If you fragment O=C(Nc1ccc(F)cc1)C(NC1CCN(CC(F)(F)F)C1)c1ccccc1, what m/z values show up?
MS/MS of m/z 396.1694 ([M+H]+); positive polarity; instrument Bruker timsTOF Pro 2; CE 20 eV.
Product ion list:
<m_z>150.042 152.069 200.088 228.083 257.127 396.170</m_z>
<relInt>9 4 5 11 80 100</relInt>
<ann>"C5H5F3N2+" "C6H9F3N+" "" "C14H11FNO+" "" "C20H22F4N3O+"</ann>
CCS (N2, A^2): 191.2
